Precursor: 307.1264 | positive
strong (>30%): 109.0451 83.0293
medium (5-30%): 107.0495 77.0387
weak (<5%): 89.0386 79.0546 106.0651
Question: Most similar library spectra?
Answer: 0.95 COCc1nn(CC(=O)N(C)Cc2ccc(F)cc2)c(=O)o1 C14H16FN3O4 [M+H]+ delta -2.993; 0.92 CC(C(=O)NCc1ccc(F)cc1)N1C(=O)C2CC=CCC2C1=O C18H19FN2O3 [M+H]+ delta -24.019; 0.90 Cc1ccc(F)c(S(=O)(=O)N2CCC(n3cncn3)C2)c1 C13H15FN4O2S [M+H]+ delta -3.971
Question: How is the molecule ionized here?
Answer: [M+H]+
Question: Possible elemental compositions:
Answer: C17H20FO2P (+2.1 ppm), C16H16F2N2O2 (+3.7 ppm), C11H22F3O4P (-5.4 ppm), C13H23ClN2O2S (+7.3 ppm), C15H18N2O5 (-8.0 ppm); 40 CHNOPSFCl formulas within 10 ppm
Question: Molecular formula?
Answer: C16H16F2N2O2
Question: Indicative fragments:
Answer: 77.0387 = phenyl
Question: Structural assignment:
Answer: c1(NCc2ccccc2OC(F)F)ccc(C)c(C(N)=O)c1
Question: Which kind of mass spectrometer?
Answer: Bruker timsTOF Pro 2
Question: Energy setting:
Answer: 60 eV
Question: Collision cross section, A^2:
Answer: 170.4
